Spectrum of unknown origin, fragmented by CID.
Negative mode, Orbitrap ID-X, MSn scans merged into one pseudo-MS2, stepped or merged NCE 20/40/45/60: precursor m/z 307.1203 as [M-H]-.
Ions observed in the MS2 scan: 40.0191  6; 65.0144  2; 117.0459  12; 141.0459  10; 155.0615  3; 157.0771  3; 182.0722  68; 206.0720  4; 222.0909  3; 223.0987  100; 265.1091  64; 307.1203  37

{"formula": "C17H16N4O2", "smiles": "c1(NC(C)=O)cc(NC(C)=O)cc(-c2nc3ccccc3[nH]2)c1"}
